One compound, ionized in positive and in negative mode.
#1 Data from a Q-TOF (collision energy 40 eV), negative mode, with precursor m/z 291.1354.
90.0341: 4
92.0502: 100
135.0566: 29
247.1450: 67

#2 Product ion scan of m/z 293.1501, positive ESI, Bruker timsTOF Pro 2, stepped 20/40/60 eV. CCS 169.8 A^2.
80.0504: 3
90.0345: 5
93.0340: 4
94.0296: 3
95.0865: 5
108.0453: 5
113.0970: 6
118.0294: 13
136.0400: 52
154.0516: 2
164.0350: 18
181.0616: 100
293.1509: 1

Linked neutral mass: 292.1427 from 291.1354 as [M-H]-; 292.1428 from 293.1501 as [M+H]+
{"formula": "C15H20N2O4", "fragments": "from the [M+H]+ precursor, 181.0616 C8H9N2O3+, 164.0350 C8H6NO3+, 136.0400 C7H6NO2+, 118.0294 C7H4NO+, 113.0970 C7H13O+", "smiles": "CCC1(NC(=O)c2ccc(C(=O)O)c(C)n2)CCOCC1"}
